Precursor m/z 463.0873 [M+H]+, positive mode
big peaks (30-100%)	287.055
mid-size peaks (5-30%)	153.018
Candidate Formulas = C21H18O12 (+0.4 ppm), C22H13F2N6O2P (-1.2 ppm), C13H22F4O11S (-4.1 ppm), C23H24ClO4PS (-4.6 ppm); 216 CHNOPSFCl formulas within 5 ppm
Formula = C21H18O12
Fragments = 287.055 C15H11O6+, 153.018 C7H5O4+
Diagnostic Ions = 153.018 = flavonoid A-ring RDA ion (1,3A+)
Rdbe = 13
Np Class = Shikimates and Phenylpropanoids; Flavonoids
Groups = carboxylic acid, phenol, alcohol, glycoside, benzene ring
Smiles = O=C(O)C1OC(Oc2cc(-c3cc(=O)c4c(O)cc(O)cc4o3)ccc2O)C(O)C(O)C1O
Name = Luteolin 3'-o-glucuronide
Reported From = Salvia officinalis, Salvia rosmarinus, Melissa officinalis, Marchantia berteroana
Instrument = Orbitrap ID-X
Collision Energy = 60% (normalized)
